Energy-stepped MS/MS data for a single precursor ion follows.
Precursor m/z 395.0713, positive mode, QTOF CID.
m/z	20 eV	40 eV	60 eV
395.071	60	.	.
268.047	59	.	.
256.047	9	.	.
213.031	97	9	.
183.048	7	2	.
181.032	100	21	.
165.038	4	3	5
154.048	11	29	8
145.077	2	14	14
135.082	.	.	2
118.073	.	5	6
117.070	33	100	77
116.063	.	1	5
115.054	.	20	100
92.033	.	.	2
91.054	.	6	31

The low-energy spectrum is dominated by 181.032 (C9H9O2S+), the high-energy spectrum by 115.054 (C9H7+).
Precursor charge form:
[M+H]+
List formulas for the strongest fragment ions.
268.047 C12H14NO2S2+; 213.031 C6H8F3N2OS+; 181.032 C9H9O2S+; 154.048 C5H7F3NO+; 117.070 C9H9+; 115.054 C9H7+; 91.054 C7H7+
What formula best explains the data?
C15H17F3N2O3S2
Structure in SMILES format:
O=C(NCC(F)(F)F)C1CSCN1S(=O)(=O)c1ccc2c(c1)CCC2
Putative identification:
3-(2,3-dihydro-1H-indene-5-sulfonyl)-N-(2,2,2-trifluoroethyl)-1,3-thiazolidine-4-carboxamide
